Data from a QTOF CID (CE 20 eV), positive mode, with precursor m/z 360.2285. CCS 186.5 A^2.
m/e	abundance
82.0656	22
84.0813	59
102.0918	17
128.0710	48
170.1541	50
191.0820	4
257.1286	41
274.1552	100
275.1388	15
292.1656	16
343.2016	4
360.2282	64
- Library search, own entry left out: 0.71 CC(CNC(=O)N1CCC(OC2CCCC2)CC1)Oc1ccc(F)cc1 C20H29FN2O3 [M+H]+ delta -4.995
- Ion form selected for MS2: [M+H]+
- Formula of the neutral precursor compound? C20H29N3O3
- From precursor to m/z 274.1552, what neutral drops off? C5H10O
- Candidate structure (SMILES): NC(=O)c1cccc(CCNC(=O)N2CCC(OC3CCCC3)CC2)c1
- Compound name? N-[2-(3-carbamoylphenyl)ethyl]-4-(cyclopentyloxy)piperidine-1-carboxamide
